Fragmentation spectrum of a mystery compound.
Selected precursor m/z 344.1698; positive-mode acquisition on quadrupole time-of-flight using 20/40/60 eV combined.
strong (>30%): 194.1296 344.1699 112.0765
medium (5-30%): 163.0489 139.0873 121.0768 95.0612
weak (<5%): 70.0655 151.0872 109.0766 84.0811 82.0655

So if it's [M+H]+, the molecule itself is 344.1698 - 1.0073 = 343.1625 Da.
formula_candidates=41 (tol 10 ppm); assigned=C15H20F3N5O; error=+1.5 ppm; rdbe=7
Breaking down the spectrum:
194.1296 C10H16N3O+, loss of C5H5F3N2
163.0489 C6H6F3N2+, loss of C9H15N3O
151.0872 C8H11N2O+, loss of C7H10F3N3
139.0873 C7H11N2O+, loss of C8H10F3N3
112.0765 C6H10NO+, loss of C9H11F3N4
84.0811 C5H10N+, loss of C10H11F3N4O
82.0655 C5H8N+, loss of C10H13F3N4O
70.0655 C4H8N+, loss of C11H13F3N4O
Cleavage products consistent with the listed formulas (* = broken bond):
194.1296 *CN1CCOC(Cn2cc(C)cn2)C1
163.0489 *Cc1nccn1CC(F)(F)F
112.0765 *CC1CN(C*)CCO1
Structure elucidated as c1cnc(CN2CCOC(Cn3cc(C)cn3)C2)n1CC(F)(F)F; its formula is C15H20F3N5O.
A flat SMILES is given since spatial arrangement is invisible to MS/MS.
